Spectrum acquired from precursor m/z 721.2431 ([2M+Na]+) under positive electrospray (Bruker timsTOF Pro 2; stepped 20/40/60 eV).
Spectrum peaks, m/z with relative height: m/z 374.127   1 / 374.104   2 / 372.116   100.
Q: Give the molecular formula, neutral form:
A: C14H21F2N3O3S
Q: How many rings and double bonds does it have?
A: 5
